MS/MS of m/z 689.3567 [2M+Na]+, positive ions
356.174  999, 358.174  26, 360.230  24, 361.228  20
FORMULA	C21H23N3O
FRAGMENTS	356.174 C21H23N3NaO+
INSTRUMENT	Bruker timsTOF Pro 2
COLLISION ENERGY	40 eV
CCS	274.3
